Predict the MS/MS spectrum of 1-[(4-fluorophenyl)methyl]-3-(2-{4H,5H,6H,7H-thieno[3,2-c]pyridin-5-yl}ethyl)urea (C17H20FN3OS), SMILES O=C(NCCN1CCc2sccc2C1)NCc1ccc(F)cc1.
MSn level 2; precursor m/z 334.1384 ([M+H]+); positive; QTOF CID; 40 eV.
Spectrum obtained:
intense [over 30%]: 109.045. moderate [5 to 30%]: 73.076,99.056,166.069,175.087,195.093. faint [up to 5%]: 183.095.
CCS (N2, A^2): 179.1
